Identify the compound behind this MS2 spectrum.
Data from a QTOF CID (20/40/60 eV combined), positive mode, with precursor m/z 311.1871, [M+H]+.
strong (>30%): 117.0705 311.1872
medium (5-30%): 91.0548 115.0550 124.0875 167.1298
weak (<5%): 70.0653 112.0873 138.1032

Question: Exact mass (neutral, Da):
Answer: 310.1794
Question: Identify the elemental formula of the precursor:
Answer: C18H23N4O+
Question: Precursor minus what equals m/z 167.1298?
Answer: C10H8O
Question: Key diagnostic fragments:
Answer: 91.0548 = benzyl/tropylium
Question: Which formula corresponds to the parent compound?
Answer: C18H22N4O
Question: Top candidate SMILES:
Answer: O=C(C1CCc2ccccc21)N1CCn2c(nnc2C(C)C)C1
